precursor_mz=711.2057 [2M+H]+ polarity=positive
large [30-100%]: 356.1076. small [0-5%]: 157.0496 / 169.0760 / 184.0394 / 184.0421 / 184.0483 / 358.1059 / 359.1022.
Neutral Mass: 355.0991
Formula: C18H17N3O3S
Fragments: 184.0421 C8H10NO2S+
Name: N-{[3-(methylsulfamoyl)phenyl]methyl}quinoline-2-carboxamide
Smiles: CNS(=O)(=O)c1cccc(CNC(=O)c2ccc3ccccc3n2)c1
Instrument: Bruker timsTOF Pro 2
Collision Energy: 40 eV
Ccs: 239.5
